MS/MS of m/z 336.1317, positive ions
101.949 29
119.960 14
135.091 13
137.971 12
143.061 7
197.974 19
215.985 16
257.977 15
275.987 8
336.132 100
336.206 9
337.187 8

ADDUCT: [M+Na]+
CANDIDATE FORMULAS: C17H19N3O3 (-0.5 ppm), C11H20N7O2P (+2.8 ppm), C14H20FN3O4 (-4.2 ppm); 17 CHNOPSFCl formulas within 5 ppm
FORMULA: C17H19N3O3
FRAGMENTS: 143.061 C9H7N2+, 135.091 C8H11N2+
RDBE: 10
SMILES: COc1ccccc1C(=O)NCCCNC(=O)c1ccccn1
INSTRUMENT: Orbitrap ID-X
COLLISION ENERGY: stepped or merged NCE 20/45/60
